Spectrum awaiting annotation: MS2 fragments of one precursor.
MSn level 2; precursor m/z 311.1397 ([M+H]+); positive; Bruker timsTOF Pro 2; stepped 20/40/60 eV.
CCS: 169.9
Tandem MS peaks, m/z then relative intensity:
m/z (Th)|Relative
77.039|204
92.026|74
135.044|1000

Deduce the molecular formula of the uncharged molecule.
C18H18N2O3
Compound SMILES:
O=C(c1ccccc1OC)N1CC(C)C(=O)Nc2ccccc21
